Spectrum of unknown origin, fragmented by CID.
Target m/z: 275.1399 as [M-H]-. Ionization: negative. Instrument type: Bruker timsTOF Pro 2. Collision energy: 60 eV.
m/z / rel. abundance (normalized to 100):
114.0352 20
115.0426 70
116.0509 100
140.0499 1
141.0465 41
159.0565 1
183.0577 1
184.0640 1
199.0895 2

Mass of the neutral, [M-H]- basis: 275.1399 + 1.0073 = 276.1472 Da
Of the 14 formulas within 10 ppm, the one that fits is C15H20N2O3 (-0.8 ppm, RDBE 7).
Fragment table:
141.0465 C9H5N2-, loss of C6H14O3
116.0509 C8H6N-, loss of C7H13NO3
115.0426 C8H5N-, loss of C7H14NO3
114.0352 C8H4N-, loss of C7H15NO3
The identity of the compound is COCC(C)(CCO)NC(=O)c1ccc2[nH]ccc2c1, formula C15H20N2O3.
